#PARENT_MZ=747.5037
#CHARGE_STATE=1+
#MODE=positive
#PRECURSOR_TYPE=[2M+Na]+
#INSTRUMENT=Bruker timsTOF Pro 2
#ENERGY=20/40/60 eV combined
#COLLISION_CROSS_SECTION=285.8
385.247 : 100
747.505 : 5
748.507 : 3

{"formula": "C21H34N2O3", "fragments": "385.247 C21H34N2NaO3+", "rdbe": "6"}
